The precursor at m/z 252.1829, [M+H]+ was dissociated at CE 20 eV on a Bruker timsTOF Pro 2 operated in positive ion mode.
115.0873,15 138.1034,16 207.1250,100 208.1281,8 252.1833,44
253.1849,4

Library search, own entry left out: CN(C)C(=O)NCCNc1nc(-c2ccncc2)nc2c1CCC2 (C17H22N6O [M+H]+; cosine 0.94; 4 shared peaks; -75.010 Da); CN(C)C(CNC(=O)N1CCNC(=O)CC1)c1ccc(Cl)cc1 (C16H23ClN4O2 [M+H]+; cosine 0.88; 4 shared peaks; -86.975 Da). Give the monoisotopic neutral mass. 251.1746. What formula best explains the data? C12H21N5O. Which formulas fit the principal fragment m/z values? 207.1250 C10H15N4O+, 138.1034 C7H12N3+, 115.0873 C5H11N2O+. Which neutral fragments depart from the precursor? C2H7N (dimethylamine or ethylamine) to 207.1250. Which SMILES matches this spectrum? CC(C)c1nccc(NCCNC(=O)N(C)C)n1.
